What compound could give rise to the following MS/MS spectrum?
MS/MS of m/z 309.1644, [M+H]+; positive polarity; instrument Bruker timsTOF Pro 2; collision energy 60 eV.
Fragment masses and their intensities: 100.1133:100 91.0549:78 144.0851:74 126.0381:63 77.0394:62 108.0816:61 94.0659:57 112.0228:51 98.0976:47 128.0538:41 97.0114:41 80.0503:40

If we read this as [M+H]+, the neutral should be 309.1644 - 1.0073 = 308.1571 Da.
Against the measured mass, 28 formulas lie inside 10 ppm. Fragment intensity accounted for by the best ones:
C9H24N8S2 +1.9 ppm, 80%
C16H24N2O2S +4.1 ppm, 100%
C11H25ClN6S +6.9 ppm, 80%
C11H22F2N6S -7.6 ppm, 100%
C9H21FN8OS +9.1 ppm, 100%
While C16H24N2O2S and C11H22F2N6S explain an equal share of the peaks, the assignment goes to C16H24N2O2S (+4.1 ppm, RDBE 6).
With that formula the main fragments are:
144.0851 C7H14NS+, loss of C9H11NO2
128.0538 C6H10NS+, loss of C10H15NO2
126.0381 C6H8NS+, loss of C10H17NO2
112.0228 C5H6NS+, loss of C11H19NO2
108.0816 C7H10N+, loss of C9H15NO2S
100.1133 C6H14N+, loss of C10H11NO2S
98.0976 C6H12N+, loss of C10H13NO2S
94.0659 C6H8N+, loss of C10H17NO2S
80.0503 C5H6N+, loss of C11H19NO2S
Compound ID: 1-(4-methylpiperidin-1-yl)-2-{[(4,5,6,7-tetrahydro-1,2-benzoxazol-3-yl)methyl]sulfanyl}ethan-1-one; molecular formula C16H24N2O2S; SMILES S(CC(=O)N1CCC(C)CC1)Cc1noc2c1CCCC2
